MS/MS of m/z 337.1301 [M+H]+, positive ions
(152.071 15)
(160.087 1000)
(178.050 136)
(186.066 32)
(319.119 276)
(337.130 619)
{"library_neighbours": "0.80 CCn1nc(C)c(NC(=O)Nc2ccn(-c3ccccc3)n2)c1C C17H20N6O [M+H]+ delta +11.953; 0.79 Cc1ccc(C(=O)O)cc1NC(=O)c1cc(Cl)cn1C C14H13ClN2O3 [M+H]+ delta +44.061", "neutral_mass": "336.1222", "candidate_formulas": "C10H18ClFN8O2 (+0.9 ppm), C13H25ClF3O2P (-1.4 ppm), C18H16N4O3 (+1.7 ppm), C10H20F4N4O2S (-4.4 ppm); 68 CHNOPSFCl formulas within 10 ppm", "formula": "C18H16N4O3", "smiles": "CC(=O)Nc1ccc(O)c(C(=O)Nc2ccn(-c3ccccc3)n2)c1", "instrument": "Bruker timsTOF Pro 2", "collision_energy": "20 eV", "ccs": "185.3"}
